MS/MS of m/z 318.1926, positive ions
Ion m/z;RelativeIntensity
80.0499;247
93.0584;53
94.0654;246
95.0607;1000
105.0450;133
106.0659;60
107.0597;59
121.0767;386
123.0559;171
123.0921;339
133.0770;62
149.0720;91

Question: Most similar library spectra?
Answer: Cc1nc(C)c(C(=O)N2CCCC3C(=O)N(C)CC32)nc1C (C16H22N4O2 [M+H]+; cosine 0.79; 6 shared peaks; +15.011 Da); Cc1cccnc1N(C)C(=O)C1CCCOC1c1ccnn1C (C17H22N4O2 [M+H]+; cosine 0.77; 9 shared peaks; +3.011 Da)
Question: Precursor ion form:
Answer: [M+H]+
Question: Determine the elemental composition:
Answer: C16H23N5O2
Question: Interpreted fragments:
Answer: 123.0921 C7H11N2+, 123.0559 C6H7N2O+, 121.0767 C7H9N2+, 95.0607 C5H7N2+, 80.0499 C5H6N+
Question: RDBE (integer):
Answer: 8
Question: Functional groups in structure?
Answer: amide; pyrazole
Question: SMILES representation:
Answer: Cn1nc2c(c1C(=O)N(C)Cc1c[nH]nc1C)CC(C)OC2C
Question: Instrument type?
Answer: Bruker timsTOF Pro 2
Question: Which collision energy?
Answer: 60 eV
Question: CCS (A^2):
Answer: 177.1
